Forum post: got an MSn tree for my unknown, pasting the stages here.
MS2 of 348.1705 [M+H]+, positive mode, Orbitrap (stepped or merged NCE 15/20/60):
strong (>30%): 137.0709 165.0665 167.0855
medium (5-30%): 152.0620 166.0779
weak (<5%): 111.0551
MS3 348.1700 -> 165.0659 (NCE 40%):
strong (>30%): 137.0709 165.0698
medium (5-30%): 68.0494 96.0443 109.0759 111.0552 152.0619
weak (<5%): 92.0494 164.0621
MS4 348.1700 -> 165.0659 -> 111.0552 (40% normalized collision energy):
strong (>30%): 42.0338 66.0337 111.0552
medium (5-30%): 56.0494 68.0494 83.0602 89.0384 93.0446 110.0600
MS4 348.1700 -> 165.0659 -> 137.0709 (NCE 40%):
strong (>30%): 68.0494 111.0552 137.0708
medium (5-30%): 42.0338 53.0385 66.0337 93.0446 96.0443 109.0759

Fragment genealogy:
C21H22N3O2+ -(C13H13N)-> C8H9N2O2+ -(C3H2O)-> C5H7N2O+
C21H22N3O2+ -(C13H13N)-> C8H9N2O2+ -(CO)-> C7H9N2O+
Q: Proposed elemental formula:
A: C21H21N3O2
Q: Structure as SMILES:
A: Cc1ccc(=O)n(C(C)C(=O)NC(c2ccccc2)c2ccccc2)n1
